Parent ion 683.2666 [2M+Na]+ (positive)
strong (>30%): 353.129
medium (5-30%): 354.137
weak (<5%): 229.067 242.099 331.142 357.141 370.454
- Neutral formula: C18H19FN2O3
- Instrument: Bruker timsTOF Pro 2
- Which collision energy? 40 eV
- Collision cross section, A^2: 245.8
